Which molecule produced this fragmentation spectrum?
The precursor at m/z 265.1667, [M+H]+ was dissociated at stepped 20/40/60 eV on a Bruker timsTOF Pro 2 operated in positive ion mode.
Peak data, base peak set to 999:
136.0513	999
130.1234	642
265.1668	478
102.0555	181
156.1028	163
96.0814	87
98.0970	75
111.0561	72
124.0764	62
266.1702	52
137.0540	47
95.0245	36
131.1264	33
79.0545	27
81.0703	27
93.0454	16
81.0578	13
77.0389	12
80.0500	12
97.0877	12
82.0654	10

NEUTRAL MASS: 264.1586
FORMULA: C13H20N4O2
RDBE: 6
SMILES: COCC1CCCN(C(=O)Nc2ccnc(C)n2)C1
NAME: 3-(methoxymethyl)-N-(2-methylpyrimidin-4-yl)piperidine-1-carboxamide
